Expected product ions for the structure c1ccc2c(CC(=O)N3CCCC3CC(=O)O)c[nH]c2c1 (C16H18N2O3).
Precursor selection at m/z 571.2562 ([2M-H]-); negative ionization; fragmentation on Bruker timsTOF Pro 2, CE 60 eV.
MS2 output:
HIGH (30-100%): [128.072	241.134]
MID (5-30%): [156.046]
LOW (0-5%): [130.067	285.123]
